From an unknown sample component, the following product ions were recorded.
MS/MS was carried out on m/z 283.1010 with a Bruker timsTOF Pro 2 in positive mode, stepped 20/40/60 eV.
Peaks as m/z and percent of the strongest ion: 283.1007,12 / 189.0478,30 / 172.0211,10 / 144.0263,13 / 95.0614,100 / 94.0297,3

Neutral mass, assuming [M+H]+: 283.1010 - 1.0073 = 282.0937 Da.
Accurate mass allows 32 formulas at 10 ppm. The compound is C12H12F2N4O2 (+3.2 ppm, 8 rings plus double bonds).
Identify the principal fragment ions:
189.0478 C7H7F2N2O2+, loss of C5H6N2
172.0211 C7H4F2NO2+, loss of C5H9N3
144.0263 C6H4F2NO+, loss of C6H9N3O
Fragmentation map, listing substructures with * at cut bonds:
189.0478 *NC(=O)c1ccc(OC(F)F)cn1
172.0211 *C(=O)c1ccc(OC(F)F)cn1
144.0263 *c1ccc(OC(F)F)cn1
The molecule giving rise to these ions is Cc1cn[nH]c1CNC(=O)c1ccc(OC(F)F)cn1 (C12H12F2N4O2).
